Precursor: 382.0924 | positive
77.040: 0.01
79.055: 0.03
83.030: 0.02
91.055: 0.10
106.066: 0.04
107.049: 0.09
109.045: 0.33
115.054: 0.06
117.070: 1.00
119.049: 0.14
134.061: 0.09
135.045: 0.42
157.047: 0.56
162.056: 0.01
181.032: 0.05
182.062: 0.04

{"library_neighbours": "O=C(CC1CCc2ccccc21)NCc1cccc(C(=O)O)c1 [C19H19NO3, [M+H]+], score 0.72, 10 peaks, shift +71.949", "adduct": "[M+H]+", "formula": "C18H17F2NO4S", "fragments": "181.032 C9H9O2S+; 157.047 C8H7F2O+; 135.045 C8H7O2+; 119.049 C8H7O+; 117.070 C9H9+; 115.054 C9H7+; 109.045 C7H6F+; 107.049 C7H7O+", "smiles": "O=C(Cc1ccccc1OC(F)F)NC1CS(=O)(=O)Cc2ccccc21", "instrument": "Bruker timsTOF Pro 2", "collision_energy": "40 eV", "ccs": "180.9"}
